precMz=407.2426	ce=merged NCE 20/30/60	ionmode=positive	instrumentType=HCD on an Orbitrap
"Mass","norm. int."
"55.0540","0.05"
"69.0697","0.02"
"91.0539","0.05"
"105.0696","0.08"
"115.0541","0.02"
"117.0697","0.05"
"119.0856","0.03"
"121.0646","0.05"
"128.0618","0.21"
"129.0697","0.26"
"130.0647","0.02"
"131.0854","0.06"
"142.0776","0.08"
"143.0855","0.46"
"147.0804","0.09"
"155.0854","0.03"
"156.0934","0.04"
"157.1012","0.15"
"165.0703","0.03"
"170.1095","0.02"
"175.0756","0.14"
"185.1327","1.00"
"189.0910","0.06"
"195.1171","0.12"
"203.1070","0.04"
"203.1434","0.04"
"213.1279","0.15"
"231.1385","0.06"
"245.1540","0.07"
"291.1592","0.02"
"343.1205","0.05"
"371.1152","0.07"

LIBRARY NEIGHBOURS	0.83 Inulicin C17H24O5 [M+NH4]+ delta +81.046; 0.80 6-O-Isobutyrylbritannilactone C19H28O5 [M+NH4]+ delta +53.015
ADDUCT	[M+H]+
NEUTRAL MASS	406.2355
FORMULA	C23H34O6
PRECURSOR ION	C23H35O6+
CLASS	Terpene lactones
GROUPS	ester, lactone
SMILES	C=C1C(=O)OC2CC(C)=C(C(C)CCCOC(C)=O)C(OC(=O)CC(C)CC)C12
